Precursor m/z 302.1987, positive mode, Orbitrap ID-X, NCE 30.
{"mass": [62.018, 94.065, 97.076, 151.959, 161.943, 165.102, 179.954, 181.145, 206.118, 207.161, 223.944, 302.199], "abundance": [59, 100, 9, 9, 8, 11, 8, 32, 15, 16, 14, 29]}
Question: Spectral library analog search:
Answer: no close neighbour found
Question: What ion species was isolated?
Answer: [M+H]+
Question: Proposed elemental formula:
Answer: C16H23N5O
Question: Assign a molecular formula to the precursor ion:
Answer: C16H24N5O+
Question: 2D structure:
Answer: c1ccn(C(C)C(=O)Nc2n[nH]c(CCC3CCCC3)n2)c1
